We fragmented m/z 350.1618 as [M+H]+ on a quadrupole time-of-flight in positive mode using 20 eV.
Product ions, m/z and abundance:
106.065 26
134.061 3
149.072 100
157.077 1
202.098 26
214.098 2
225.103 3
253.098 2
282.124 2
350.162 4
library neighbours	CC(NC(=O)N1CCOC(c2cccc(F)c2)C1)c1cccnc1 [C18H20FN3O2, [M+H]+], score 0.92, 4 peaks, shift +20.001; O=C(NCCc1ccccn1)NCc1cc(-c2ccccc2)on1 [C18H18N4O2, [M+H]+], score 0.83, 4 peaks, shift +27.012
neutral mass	349.1539
formula	C19H19N5O2
fragments	202.098 C11H12N3O+, 149.072 C8H9N2O+, 106.065 C7H8N+
groups	amide, urea, benzene ring, pyrazole
smiles	NC(=O)Nc1ccc(CNC(=O)C(c2ccccc2)n2cccn2)cc1
